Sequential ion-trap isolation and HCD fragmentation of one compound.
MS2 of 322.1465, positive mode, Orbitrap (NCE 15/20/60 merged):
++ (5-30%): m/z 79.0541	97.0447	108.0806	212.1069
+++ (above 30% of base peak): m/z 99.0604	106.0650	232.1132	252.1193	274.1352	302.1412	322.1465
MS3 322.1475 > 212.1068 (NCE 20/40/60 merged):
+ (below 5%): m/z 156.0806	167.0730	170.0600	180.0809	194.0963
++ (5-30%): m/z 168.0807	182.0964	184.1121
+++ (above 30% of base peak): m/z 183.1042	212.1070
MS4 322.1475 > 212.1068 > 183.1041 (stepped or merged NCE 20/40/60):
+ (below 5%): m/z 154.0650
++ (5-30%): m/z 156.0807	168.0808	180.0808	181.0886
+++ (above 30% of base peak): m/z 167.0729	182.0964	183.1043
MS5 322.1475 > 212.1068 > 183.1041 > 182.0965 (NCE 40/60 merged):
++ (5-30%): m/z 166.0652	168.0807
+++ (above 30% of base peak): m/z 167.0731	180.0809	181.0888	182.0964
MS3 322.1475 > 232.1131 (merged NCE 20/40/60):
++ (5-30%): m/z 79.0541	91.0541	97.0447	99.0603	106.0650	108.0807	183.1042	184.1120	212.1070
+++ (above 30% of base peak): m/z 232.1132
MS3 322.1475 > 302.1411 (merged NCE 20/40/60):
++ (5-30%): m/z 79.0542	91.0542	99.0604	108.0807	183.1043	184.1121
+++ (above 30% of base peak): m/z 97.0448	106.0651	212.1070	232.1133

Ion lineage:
C15H18F2N5O+ -(CH4F2N4)-> C14H14NO+ -(CHO)-> C13H13N+ -(H)-> C13H12N+
C15H18F2N5O+ -(CH3FN4)-> C14H15FNO+
C15H18F2N5O+ -(FH)-> C15H17FN5O+
Q: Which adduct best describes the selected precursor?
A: [M+H]+
Q: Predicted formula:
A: C15H17F2N5O
Q: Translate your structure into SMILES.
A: c1c(Cc2nn[nH]n2)cccc1NC(=O)C1CCCC(F)(F)C1
